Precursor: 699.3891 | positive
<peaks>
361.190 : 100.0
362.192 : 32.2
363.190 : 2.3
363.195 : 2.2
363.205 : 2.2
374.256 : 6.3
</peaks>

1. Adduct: [2M+Na]+
2. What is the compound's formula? C21H26N2O2
3. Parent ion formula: C42H52N4NaO4+
4. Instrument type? Bruker timsTOF Pro 2
5. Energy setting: 20 eV
6. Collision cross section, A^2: 271.8
